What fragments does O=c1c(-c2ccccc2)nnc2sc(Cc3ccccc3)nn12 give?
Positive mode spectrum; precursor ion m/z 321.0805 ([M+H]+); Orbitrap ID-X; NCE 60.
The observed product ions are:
big peaks	91.0539 [C7H7+] 135.0261
mid-size peaks	104.0492 161.0167
small peaks	65.0383 89.0383 [C7H5+] 95.0487 117.0445 117.0569
